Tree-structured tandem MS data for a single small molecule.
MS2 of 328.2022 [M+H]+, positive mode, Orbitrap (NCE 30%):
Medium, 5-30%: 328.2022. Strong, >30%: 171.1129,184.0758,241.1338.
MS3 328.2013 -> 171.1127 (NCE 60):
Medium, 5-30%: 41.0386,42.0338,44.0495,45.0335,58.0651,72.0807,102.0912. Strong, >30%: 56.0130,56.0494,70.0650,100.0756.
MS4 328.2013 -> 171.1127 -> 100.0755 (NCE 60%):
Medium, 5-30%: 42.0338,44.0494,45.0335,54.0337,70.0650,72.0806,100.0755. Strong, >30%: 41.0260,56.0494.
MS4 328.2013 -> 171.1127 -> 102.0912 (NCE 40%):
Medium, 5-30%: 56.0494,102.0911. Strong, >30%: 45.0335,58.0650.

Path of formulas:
C19H26N3O2+ -(C11H11N)-> C8H15N2O2+ -(C3H5NO)-> C5H10NO+
C19H26N3O2+ -(C11H11N)-> C8H15N2O2+ -(C3H3NO)-> C5H12NO+
{"formula": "C19H25N3O2", "name": "1-METHYL-N-[3-(MORPHOLIN-4-YL)PROPYL]-4-PHENYL-1H-PYRROLE-2-CARBOXAMIDE", "smiles": "Cn1cc(-c2ccccc2)cc1C(=O)NCCCN1CCOCC1"}
